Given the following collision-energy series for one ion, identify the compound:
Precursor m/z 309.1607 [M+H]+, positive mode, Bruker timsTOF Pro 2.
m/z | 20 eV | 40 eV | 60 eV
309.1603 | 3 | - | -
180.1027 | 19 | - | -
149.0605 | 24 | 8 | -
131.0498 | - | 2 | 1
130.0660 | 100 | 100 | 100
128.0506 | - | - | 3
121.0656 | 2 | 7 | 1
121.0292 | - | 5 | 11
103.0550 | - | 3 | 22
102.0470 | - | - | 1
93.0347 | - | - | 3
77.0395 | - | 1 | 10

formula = C19H20N2O2
smiles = CCOc1ccccc1C(=O)N(C)Cc1cccc2[nH]ccc12
